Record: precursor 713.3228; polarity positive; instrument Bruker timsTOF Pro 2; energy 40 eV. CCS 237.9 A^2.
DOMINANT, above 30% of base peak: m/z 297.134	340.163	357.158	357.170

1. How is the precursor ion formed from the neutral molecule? [2M+H]+
2. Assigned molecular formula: C15H19F3N6O
3. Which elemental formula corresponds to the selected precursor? C30H39F6N12O2+
